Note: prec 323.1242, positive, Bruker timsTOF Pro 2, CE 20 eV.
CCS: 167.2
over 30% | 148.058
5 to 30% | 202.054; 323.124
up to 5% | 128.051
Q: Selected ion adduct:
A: [M+H]+
Q: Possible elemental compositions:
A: C13H20F2N2O3S (+2.0 ppm), C18H17F3O2 (-3.5 ppm), C9H19F4N4O2P (-3.9 ppm), C14H27O2PS2 (-6.5 ppm); 60 CHNOPSFCl formulas within 10 ppm
Q: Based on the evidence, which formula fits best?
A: C13H20F2N2O3S
Q: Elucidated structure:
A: O=C(N1CCC(F)(F)CC1)N(C1CC1)C1CCS(=O)(=O)C1
